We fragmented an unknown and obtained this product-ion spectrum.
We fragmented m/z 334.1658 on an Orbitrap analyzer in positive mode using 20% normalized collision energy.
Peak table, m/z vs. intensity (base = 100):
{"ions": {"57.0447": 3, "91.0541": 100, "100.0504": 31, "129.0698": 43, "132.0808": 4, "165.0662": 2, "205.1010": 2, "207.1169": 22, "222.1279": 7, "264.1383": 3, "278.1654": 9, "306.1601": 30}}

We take [M+H]+, so the intact neutral weighs 334.1658 - 1.0073 = 333.1585 Da.
5 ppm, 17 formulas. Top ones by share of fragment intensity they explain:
C11H23N7O3S +0.6 ppm, 75%
C19H19N5O -1.3 ppm, 99%
C14H19F4N5 +2.6 ppm, 71%
C16H20FN5O2 -4.7 ppm, 84%
Fragment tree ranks C19H19N5O first (-1.3 ppm, RDBE 13).
Major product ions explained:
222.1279 C16H16N+, loss of C3H4N4O
207.1169 C16H15+, loss of C3H5N5O
132.0808 C9H10N+, loss of C10H10N4O
129.0698 C10H9+, loss of C9H11N5O
91.0541 C7H7+, loss of C12H13N5O; benzyl/tropylium
Cleavage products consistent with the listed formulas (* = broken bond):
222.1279 *N1CCc2ccccc2C1Cc1ccccc1
207.1169 *CCc1ccccc1C(*)Cc1ccccc1
132.0808 *C1c2ccccc2CCN1*
91.0541 *Cc1ccccc1
So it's O=C(Cn1cnnn1)N1CCc2ccccc2C1Cc1ccccc1, which fits C19H19N5O.
